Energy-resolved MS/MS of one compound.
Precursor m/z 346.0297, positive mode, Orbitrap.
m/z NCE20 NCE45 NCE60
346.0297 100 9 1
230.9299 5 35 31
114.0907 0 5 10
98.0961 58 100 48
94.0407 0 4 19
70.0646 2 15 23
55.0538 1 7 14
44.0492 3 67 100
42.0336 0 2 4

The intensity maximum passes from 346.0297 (C13H17INO2+) at low energy to 44.0492 (C2H6N+) at high energy.
Question: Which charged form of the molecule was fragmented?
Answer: [M+H]+
Question: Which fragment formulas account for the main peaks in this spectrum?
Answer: 230.9299 C7H4IO+; 114.0907 C6H12NO+; 98.0961 C6H12N+; 94.0407 C6H6O+; 70.0646 C4H8N+; 55.0538 C4H7+; 44.0492 C2H6N+
Question: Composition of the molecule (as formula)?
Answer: C13H16INO2
Question: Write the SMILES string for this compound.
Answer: O(C(=O)c1ccccc1I)C1CCN(C)CC1
